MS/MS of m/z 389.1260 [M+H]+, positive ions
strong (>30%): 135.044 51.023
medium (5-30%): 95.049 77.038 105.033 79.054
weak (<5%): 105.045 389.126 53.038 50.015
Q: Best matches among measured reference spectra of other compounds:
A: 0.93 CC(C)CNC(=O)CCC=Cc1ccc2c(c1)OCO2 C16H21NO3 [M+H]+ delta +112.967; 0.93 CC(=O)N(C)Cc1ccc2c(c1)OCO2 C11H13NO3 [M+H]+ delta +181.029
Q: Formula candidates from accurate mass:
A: C20H21ClN2O4 (-0.7 ppm), C16H19F3N4O2S (+1.7 ppm), C14H16N10O2S (+2.3 ppm); 76 CHNOPSFCl formulas within 5 ppm
Q: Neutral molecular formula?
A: C20H21ClN2O4
Q: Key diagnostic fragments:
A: 135.044 = methylenedioxybenzyl or methoxybenzoyl, 77.038 = phenyl
Q: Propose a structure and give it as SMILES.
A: O=C(COc1ccc(Cl)cc1)N1CCN(Cc2ccc3c(c2)OCO3)CC1
Q: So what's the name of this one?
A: fipexide
Q: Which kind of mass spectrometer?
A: Orbitrap ID-X, MSn scans merged into one pseudo-MS2
Q: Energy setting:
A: NCE 15/20/40/60 merged
